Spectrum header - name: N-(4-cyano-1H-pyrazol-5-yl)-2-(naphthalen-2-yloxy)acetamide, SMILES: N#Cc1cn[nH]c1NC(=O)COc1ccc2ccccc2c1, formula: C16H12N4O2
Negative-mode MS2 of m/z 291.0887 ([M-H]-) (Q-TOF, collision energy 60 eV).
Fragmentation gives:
65.014 2.9 [C3HN2-]
90.010 29.6 [C4N3-]
107.036 21.3 [C4H3N4-]
115.056 32.2 [C9H7-]
117.020 3.0 [C5HN4-]
133.016 37.4 [C5HN4O-]
143.051 100.0 [C10H7O-]
147.031 2.4 [C6H3N4O-]
Collision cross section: 170.9
